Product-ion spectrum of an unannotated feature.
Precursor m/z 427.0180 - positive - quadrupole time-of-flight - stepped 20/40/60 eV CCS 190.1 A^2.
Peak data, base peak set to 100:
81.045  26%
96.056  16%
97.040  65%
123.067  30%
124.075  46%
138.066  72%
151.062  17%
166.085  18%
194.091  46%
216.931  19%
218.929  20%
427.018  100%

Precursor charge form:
[M+H]+
Elemental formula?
C14H15BrN6O3S
SMILES:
Cc1nc(Cn2nnc(NS(=O)(=O)c3ccc(Br)c(C)c3)c2C)no1
